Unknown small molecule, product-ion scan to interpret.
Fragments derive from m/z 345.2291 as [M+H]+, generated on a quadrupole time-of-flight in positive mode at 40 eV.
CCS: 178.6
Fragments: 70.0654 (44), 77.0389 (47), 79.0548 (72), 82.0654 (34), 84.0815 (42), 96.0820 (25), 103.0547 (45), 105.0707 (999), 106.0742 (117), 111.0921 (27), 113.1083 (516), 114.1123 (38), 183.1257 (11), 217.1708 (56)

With [M+H]+ as the ion type, we get M = 345.2291 - 1.0073 = 344.2218.
24 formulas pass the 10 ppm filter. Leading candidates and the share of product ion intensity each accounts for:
C16H29FN4O3 -1.6 ppm, 67%
C19H28N4O2 +1.7 ppm, 72%
C17H33N2O3P -3.1 ppm, 67%
C16H32N4O2S -8.1 ppm, 67%
The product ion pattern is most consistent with C19H28N4O2 (mass error +1.7 ppm, RDBE 8).
Consistent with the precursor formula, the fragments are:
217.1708 C14H21N2+, loss of C5H8N2O2
113.1083 C6H13N2+, loss of C13H16N2O2
105.0707 C8H9+, loss of C11H20N4O2
79.0548 C6H7+, loss of C13H22N4O2
77.0389 C6H5+, loss of C13H24N4O2; phenyl
Annotation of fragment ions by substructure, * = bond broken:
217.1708 *CN1CCCN(C(C)c2ccccc2)CC1
113.1083 *CN1CCCN(*)CC1
105.0707 *C(C)c1ccccc1
79.0548 *c1ccccc1
The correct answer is 1-{[3-(1-methoxyethyl)-1,2,4-oxadiazol-5-yl]methyl}-4-(1-phenylethyl)-1,4-diazepane, C19H28N4O2, SMILES COC(C)c1noc(CN2CCCN(C(C)c3ccccc3)CC2)n1.
